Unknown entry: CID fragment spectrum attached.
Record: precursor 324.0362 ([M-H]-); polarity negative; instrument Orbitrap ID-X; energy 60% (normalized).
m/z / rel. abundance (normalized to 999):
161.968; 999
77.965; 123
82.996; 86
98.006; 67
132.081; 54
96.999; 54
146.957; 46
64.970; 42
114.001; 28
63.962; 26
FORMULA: C14H15NO4S2
GROUPS: carboxylic acid; sulfonamide; benzene ring; thiophene
SMILES: O=C(O)Cc1ccc(CCNS(=O)(=O)c2ccsc2)cc1
